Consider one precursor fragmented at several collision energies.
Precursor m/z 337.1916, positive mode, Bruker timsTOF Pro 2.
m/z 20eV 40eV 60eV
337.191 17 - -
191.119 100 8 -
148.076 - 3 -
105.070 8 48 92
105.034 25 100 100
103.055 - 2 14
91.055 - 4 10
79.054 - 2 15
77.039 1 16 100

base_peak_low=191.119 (C11H15N2O+); base_peak_high=77.039 (C6H5+)
Adduct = [M+H]+
Formula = C21H24N2O2
Smiles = CC(CC(=O)N1CCN(C(=O)c2ccccc2)CC1)c1ccccc1
